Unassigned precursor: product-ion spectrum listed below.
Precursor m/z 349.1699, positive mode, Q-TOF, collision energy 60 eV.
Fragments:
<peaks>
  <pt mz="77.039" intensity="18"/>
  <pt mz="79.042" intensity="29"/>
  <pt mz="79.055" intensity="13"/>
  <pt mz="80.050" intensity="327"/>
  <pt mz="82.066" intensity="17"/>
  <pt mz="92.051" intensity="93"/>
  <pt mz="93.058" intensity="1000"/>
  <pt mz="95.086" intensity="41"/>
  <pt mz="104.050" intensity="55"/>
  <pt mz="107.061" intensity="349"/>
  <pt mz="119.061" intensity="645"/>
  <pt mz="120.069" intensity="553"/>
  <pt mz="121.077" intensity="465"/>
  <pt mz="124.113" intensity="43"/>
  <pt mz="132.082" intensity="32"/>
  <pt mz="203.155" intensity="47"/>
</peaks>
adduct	[M+H]+
formula	C17H24N4O2S
smiles	C1CCC(CN(Cc2ccncc2)S(=O)(=O)c2cnn(C)c2)CC1
